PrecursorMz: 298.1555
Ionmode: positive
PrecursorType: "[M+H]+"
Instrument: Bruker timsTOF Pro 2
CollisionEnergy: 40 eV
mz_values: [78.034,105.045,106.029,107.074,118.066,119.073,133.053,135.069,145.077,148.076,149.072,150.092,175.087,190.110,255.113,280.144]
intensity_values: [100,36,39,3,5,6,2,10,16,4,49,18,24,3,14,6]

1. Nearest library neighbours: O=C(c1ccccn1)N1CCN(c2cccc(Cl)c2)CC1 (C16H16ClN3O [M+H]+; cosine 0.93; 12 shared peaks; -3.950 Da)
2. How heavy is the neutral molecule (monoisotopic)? 297.1477
3. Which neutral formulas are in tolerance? C17H19N3O2 (+1.7 ppm), C11H21F2N3O4 (-6.0 ppm), C9H24ClN7S (-6.8 ppm), C14H23N3O2S (-9.7 ppm); 23 CHNOPSFCl formulas within 10 ppm
4. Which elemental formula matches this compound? C17H19N3O2
5. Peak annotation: 175.087 C10H11N2O+, 149.072 C8H9N2O+, 106.029 C6H4NO+, 105.045 C6H5N2+, 78.034 C5H4N+
6. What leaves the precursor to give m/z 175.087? C7H9NO
7. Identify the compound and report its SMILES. COc1cccc(N2CCN(C(=O)c3ccccn3)CC2)c1
